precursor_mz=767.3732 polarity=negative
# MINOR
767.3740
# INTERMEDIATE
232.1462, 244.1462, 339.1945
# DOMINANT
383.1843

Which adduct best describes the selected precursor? [2M-H]-
Formula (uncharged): C19H24N6O3
Suggested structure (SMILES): O=C(O)c1cnc(N2CCCC(c3n[nH]cc3NC(=O)C3CCCC3)C2)cn1
Which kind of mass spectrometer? Bruker timsTOF Pro 2
CE: 20/40/60 eV combined
Collision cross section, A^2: 273.9
